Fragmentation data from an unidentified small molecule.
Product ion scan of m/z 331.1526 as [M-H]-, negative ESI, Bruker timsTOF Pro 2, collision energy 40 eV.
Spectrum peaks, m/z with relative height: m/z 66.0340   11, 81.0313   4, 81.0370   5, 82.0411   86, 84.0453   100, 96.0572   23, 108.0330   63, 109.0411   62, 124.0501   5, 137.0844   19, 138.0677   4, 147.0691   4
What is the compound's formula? C15H20N6O3
Output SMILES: CCOc1ncccc1NC(=O)N1CCOC(c2nncn2C)C1
